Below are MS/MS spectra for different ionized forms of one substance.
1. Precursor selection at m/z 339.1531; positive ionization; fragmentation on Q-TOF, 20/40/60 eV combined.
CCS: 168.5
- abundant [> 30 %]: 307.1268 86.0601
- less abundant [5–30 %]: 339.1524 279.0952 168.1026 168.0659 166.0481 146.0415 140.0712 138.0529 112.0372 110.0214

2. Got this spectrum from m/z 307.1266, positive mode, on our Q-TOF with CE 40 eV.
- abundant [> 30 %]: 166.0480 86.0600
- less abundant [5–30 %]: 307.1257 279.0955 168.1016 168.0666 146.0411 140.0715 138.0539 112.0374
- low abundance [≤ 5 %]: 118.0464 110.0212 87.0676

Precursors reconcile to 338.1458 from 339.1531 as [M+H]+, 338.1455 from 307.1266 as [M+H-CH3OH]+.
{"formula": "C14H21F3N2O4", "fragments": "from the [M+H]+ precursor, 307.1268 C13H18F3N2O3+; 279.0952 C11H14F3N2O3+; 166.0481 C6H7F3NO+; 110.0214 C3H3F3N+; 86.0601 C4H8NO+", "smiles": "COCCC1COCCN1C(=O)C1CC(=O)N(CC(F)(F)F)C1", "name": "4-[3-(2-methoxyethyl)morpholine-4-carbonyl]-1-(2,2,2-trifluoroethyl)pyrrolidin-2-one"}
